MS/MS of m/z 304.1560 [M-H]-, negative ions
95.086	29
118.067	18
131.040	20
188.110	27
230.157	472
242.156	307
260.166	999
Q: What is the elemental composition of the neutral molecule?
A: C17H23NO4
Q: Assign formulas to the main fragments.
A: 260.166 C16H22NO2-; 242.156 C16H20NO-; 230.157 C15H20NO-
Q: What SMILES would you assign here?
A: CC(C)C1OCCC1C(=O)NC(C)(C(=O)O)c1ccccc1
Q: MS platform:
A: Bruker timsTOF Pro 2
Q: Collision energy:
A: 20/40/60 eV combined
Q: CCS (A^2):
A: 244.7
